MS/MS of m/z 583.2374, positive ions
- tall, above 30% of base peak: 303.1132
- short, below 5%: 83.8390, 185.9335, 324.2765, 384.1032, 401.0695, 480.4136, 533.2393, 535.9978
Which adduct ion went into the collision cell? [2M+Na]+
Molecular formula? C14H20N2O2S
Calc. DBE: 6
Which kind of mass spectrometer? Bruker timsTOF Pro 2
Collision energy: 60 eV
Collision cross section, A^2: 230.9
